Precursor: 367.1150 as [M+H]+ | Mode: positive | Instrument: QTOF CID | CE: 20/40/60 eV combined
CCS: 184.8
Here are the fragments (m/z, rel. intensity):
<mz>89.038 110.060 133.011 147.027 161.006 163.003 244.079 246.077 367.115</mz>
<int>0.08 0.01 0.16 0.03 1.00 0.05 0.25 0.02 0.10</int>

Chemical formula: C17H22N2O3S2. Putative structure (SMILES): CCN(C1CCN(C(=O)c2cc3ccccc3s2)CC1)S(C)(=O)=O.
